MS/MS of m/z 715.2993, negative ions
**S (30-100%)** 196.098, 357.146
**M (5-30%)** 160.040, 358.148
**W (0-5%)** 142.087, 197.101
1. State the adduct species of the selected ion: [2M-H]-
2. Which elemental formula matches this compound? C19H22N2O5
3. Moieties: carboxylic acid, amide, imide, benzene ring
4. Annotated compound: 1-[3-(5-methyl-1,3-dioxo-2,3-dihydro-1H-isoindol-2-yl)propanamido]cyclohexane-1-carboxylic acid
5. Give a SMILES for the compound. Cc1ccc2c(c1)C(=O)N(CCC(=O)NC1(C(=O)O)CCCCC1)C2=O
6. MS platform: Bruker timsTOF Pro 2
7. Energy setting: stepped 20/40/60 eV
8. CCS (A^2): 249.5
